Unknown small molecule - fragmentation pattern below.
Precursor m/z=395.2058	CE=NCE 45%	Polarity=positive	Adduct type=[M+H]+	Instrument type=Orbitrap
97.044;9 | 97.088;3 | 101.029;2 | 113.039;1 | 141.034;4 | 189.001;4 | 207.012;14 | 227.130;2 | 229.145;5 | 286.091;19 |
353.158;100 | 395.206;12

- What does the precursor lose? C3H6 (propene) to 353.158
- Formula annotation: C20H25F3N4O
- Which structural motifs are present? amide, aniline nitrogen, benzene ring, pyrrolidine, imidazole, trifluoromethyl
- Best-matching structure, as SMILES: CC(C)n1c(N2CC3CN(C(=O)CCC(F)(F)F)CC3C2)nc2ccccc21
